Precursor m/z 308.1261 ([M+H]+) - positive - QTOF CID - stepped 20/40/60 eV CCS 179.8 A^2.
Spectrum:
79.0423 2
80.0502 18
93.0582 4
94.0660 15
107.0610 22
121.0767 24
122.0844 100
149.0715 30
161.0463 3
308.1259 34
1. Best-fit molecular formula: C15H13N7O
2. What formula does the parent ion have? C15H14N7O+
3. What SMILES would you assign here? CN(C)c1cc(-c2nc(-c3cnc4cnccn34)no2)ccn1
4. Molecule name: 4-(3-{imidazo[1,2-a]pyrazin-3-yl}-1,2,4-oxadiazol-5-yl)-N,N-dimethylpyridin-2-amine
